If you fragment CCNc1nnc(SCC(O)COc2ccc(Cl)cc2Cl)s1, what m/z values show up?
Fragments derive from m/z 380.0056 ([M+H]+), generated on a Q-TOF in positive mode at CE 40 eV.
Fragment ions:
data:
  88.022: 50
  98.072: 17
  103.033: 16
  128.028: 14
  137.016: 16
  161.964: 7
  162.016: 100
  165.011: 7
  166.019: 24
  172.054: 24
  172.993: 10
  186.016: 28
CCS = 187.8
